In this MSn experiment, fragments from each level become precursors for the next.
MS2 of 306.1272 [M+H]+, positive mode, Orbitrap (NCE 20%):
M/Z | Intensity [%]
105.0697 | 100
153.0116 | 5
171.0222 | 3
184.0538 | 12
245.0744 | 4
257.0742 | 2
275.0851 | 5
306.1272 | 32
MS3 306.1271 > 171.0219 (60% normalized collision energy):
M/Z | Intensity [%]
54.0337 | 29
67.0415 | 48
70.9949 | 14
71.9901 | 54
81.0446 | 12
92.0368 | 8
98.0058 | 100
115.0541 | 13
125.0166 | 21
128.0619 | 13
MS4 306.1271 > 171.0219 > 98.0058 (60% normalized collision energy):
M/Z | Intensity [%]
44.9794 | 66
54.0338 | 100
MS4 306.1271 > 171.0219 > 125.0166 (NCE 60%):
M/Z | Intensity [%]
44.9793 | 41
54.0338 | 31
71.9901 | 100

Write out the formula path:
C15H20N3O2S+ -(C9H13N)-> C6H7N2O2S+ -(CH2O2)-> C5H5N2S+
1. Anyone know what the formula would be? C15H19N3O2S
2. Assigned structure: CNC(=O)Cn1c(CO)cnc1SCc1ccccc1C
